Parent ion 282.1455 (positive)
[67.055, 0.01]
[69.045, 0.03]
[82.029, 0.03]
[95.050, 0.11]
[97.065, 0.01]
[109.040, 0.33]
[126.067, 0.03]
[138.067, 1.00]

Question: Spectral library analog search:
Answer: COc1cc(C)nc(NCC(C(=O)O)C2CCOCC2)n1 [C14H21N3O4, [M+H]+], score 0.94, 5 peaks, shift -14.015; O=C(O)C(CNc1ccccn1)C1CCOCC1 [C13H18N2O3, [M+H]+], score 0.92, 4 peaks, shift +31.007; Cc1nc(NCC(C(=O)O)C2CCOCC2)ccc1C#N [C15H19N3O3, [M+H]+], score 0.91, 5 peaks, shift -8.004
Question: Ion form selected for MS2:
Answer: [M+H]+
Question: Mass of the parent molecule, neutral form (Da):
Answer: 281.1376
Question: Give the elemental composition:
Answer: C13H19N3O4
Question: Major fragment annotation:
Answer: 138.067 C6H8N3O+, 109.040 C5H5N2O+, 95.050 C6H7O+
Question: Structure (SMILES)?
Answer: COc1ccnc(NCC(C(=O)O)C2CCOCC2)n1
Question: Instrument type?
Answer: Bruker timsTOF Pro 2
Question: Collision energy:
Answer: 40 eV
Question: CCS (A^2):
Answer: 164.8
